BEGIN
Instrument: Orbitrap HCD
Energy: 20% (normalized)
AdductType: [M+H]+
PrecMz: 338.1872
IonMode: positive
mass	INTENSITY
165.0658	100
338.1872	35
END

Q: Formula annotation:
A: C20H23N3O2
Q: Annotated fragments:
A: 165.0658 C8H9N2O2+
Q: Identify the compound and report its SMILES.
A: COc1ccc(NC(=O)N2CC3(CCC3)C2c2ccccc2)c(C)n1
